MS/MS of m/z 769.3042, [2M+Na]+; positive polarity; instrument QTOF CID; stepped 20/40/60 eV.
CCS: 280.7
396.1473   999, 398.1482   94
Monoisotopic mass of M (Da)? 373.1572. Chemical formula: C18H23N5O2S. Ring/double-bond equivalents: 10.
